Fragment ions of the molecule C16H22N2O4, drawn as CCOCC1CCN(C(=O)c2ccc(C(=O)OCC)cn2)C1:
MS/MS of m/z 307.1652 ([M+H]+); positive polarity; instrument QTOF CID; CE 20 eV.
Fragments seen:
No.|Product m/z|Intensity
1|156.1025|153
2|180.0662|25
3|233.1286|463
4|251.1411|25
5|261.1240|305
6|279.1342|136
7|307.1654|1000
